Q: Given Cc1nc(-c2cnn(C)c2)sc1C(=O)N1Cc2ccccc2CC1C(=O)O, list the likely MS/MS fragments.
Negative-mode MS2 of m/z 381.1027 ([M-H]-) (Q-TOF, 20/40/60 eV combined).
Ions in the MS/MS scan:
381.105	26	C19H17N4O3S-
337.114	23	C18H17N4OS-
230.065	100
196.077	5
178.045	20	C8H8N3S-
158.061	15	C10H8NO-
140.028	2
70.997	14
